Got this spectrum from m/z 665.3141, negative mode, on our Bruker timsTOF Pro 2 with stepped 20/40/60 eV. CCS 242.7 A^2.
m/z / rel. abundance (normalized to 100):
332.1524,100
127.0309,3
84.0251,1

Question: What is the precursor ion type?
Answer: [2M-H]-
Question: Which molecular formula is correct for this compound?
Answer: C16H20FN5O2
Question: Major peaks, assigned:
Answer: 332.1524 C16H19FN5O2-
Question: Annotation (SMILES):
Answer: CN1C(=O)CCC(CNC(=O)c2cc(F)c[nH]2)C1c1cnn(C)c1
